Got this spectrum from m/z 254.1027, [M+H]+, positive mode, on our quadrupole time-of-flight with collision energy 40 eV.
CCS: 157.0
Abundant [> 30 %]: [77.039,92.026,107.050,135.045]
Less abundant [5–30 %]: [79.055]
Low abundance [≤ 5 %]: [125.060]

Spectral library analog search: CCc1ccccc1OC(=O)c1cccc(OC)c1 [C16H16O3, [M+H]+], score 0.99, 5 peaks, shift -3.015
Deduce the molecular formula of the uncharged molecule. C12H15NO5
Predicted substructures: carboxylic acid; amide; alcohol; methoxy; benzene ring
Which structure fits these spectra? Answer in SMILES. COc1cccc(C(=O)NCC(C)(O)C(=O)O)c1
